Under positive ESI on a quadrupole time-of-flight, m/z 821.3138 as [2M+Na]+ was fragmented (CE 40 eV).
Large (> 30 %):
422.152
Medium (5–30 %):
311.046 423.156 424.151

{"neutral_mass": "399.1617", "formula": "C21H25N3O3S", "fragments": "311.046 C14H12N2NaO3S+", "rdbe": "11", "smiles": "O=C(NCc1ccccc1NS(=O)(=O)c1ccccc1)N1CC(CC2CC2)C1"}
